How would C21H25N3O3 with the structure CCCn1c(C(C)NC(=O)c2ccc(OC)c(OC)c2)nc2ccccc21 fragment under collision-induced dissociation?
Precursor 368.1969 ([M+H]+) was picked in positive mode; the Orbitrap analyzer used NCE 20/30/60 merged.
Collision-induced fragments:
LARGE, above 30% of base peak | 145.0760 165.0546 187.1229 368.1959
MEDIUM, 5-30% | 79.0541 137.0597 155.0701
SMALL, below 5% | 77.0385 94.0412 95.0491 109.0647 122.0362
